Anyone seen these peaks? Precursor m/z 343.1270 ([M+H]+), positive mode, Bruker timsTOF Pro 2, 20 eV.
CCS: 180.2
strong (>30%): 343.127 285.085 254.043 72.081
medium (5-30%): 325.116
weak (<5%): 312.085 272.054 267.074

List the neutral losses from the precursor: H2O (water) to 325.116, CH5N (methylamine) to 312.085. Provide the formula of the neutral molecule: C16H17F3N2O3. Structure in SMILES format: Cc1oc(-c2cccc(C(F)(F)F)c2)nc1C(=O)N(C)C(C)CO.
